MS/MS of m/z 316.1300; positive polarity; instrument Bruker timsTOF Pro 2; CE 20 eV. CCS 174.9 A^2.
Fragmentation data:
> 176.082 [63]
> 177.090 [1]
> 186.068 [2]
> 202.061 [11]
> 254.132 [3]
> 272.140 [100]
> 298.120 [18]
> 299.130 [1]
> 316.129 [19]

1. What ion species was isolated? [M+H]+
2. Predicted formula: C16H17N3O4
3. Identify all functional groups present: carboxylic acid; amide; benzene ring; imidazole
4. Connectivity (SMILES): CC1(C)CC1(C(=O)O)C(=O)Nc1cccc(-n2cc[nH]c2=O)c1
